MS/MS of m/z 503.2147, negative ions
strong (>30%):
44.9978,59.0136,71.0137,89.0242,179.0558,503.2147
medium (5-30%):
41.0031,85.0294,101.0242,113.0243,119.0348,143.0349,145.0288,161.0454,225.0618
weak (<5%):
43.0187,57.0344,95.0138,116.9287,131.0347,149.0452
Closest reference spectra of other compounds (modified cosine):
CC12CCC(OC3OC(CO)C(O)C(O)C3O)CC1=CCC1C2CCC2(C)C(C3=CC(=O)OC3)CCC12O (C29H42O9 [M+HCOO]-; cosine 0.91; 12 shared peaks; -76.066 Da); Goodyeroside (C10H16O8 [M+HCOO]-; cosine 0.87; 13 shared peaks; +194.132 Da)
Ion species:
[M+HCOO]-
Candidate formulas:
C20H31FN4O7 (-2.6 ppm), C22H34O10 (+2.8 ppm), C18H31ClF4N6O (-4.2 ppm), C13H31ClF4N8O3 (+4.6 ppm); 77 CHNOPSFCl formulas within 5 ppm
Q: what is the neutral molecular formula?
C22H34O10
Assign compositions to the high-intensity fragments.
179.0558 C6H11O6-; 59.0136 C2H3O2-; 44.9978 CHO2-
What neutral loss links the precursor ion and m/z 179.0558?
C17H24O6
Substructures:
ester, ketone, alcohol, methoxy, glycoside
Structure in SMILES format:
C=C(C(=O)OC)C1CCC2(C)C(OC3OC(CO)C(O)C(O)C3O)CC(=O)C(C)C2C1O
Instrument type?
Orbitrap ID-X, MSn scans merged into one pseudo-MS2
Energy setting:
stepped or merged NCE 15/20/40/60
